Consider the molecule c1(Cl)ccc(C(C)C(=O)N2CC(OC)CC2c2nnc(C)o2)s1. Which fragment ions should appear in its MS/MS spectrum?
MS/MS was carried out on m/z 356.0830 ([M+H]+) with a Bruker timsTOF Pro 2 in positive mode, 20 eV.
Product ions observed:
strong (>30%): 100.0766 [C5H10NO+] 144.9881 [C6H6ClS+] 184.1088 [C8H14N3O2+] 272.0512 [C12H15ClNO2S+] 356.0833 [C15H19ClN3O3S+]
weak (<5%): 85.0406 [C3H5N2O+] 212.0301 [C10H11ClNS+] 338.0726 [C15H17ClN3O2S+]
CCS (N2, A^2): 175.6
